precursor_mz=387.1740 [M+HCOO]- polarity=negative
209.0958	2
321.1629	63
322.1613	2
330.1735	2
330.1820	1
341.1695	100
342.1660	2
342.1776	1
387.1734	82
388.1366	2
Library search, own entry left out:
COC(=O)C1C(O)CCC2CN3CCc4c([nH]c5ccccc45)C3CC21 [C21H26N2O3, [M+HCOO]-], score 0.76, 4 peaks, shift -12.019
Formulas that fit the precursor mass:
C17H24F2N2O3 (+0.9 ppm), C21H27O2P (+2.7 ppm), C15H29F2O4P (-4.0 ppm), C17H24F6 (-7.1 ppm); 44 CHNOPSFCl formulas within 10 ppm
Which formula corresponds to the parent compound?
C17H24F2N2O3
Looking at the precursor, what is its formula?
C18H25F2N2O5-
Annotate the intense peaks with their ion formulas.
341.1695 C17H23F2N2O3-
Neutral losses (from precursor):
CH2O2 (formic acid from the adduct) to 341.1695
Please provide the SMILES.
COc1ccc(CNC(=O)NCC2CCC(F)(F)CC2)cc1OC
Instrument:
Bruker timsTOF Pro 2
Energy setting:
20 eV
CCS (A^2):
193.7
